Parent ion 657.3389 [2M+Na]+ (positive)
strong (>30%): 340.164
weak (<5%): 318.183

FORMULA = C17H23N3O3
INSTRUMENT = Bruker timsTOF Pro 2
COLLISION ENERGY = 20 eV
CCS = 252.9
